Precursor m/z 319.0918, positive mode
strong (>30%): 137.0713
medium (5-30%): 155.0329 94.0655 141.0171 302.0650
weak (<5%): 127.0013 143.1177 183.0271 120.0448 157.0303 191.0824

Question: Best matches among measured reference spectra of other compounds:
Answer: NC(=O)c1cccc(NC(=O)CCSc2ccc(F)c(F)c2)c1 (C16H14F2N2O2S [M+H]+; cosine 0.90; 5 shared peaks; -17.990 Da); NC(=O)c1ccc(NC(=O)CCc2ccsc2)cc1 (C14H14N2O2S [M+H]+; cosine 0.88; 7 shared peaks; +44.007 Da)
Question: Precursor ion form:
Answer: [M+H]+
Question: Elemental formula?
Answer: C16H15FN2O2S
Question: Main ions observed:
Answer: 302.0650 C16H13FNO2S+; 155.0329 C8H8FS+; 141.0171 C7H6FS+; 137.0713 C7H9N2O+; 94.0655 C6H8N+
Question: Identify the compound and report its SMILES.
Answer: c1cc(NC(=O)CCSc2ccc(F)cc2)cc(C(N)=O)c1
Question: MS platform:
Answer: Bruker timsTOF Pro 2
Question: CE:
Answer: 20 eV
Question: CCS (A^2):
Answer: 172.8
